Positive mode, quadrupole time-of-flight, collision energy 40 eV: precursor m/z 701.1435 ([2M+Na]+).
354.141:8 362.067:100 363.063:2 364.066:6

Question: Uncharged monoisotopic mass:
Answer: 339.0777
Question: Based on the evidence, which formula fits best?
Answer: C15H17NO6S
Question: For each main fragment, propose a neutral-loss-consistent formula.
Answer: 362.067 C15H17NNaO6S+
